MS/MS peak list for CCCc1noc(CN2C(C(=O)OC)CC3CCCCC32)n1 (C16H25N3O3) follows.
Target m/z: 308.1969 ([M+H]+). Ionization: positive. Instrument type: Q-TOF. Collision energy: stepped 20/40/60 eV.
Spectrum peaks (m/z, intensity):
low [below 5%]:
67.054 79.054 91.054 95.086 138.128
mid [5-30%]:
88.039 102.055 109.101 136.113 168.139 308.197
high [above 30% of base peak]:
196.134
